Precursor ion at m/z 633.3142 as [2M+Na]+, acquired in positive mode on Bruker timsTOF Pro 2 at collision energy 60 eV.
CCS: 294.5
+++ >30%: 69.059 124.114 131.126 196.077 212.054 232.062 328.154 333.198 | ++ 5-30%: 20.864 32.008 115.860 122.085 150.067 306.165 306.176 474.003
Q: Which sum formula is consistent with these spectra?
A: C17H23NO4
Q: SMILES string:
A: CCOCC1CCN(C(=O)Cc2ccc(C(=O)OC)cc2)C1
